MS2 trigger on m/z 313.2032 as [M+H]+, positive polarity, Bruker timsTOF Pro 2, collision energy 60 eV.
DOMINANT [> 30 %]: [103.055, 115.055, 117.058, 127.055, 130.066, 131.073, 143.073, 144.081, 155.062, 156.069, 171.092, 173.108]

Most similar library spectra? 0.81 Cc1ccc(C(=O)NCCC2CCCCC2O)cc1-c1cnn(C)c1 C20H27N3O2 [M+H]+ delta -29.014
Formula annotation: C18H24N4O
Can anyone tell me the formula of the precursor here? C18H25N4O+
Molecular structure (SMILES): Cc1ccc(C(=O)NC2(C)CCNCC2)cc1-c1cnn(C)c1
